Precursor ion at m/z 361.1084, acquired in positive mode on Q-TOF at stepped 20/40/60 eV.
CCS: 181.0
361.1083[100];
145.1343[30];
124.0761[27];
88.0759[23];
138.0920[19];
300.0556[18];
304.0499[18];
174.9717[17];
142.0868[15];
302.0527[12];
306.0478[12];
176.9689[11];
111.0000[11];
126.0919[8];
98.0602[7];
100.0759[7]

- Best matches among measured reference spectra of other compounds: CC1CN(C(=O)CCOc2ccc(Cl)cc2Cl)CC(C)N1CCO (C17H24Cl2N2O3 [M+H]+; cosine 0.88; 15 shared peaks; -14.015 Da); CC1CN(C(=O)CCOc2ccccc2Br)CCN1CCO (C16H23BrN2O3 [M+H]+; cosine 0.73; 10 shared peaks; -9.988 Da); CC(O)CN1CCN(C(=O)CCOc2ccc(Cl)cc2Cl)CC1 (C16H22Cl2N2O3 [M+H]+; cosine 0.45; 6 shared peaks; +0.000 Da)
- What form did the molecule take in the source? [M+H]+
- Neutral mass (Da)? 360.1007
- Top-ranked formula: C16H22Cl2N2O3
- Label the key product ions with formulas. 304.0499 C13H16Cl2NO3+, 300.0556 C14H16Cl2NO2+, 174.9717 C7H5Cl2O+, 145.1343 C7H17N2O+, 142.0868 C7H12NO2+, 138.0920 C8H12NO+, 124.0761 C7H10NO+, 88.0759 C4H10NO+
- Predicted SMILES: CC1CN(C(=O)CCOc2ccc(Cl)cc2Cl)CCN1CCO
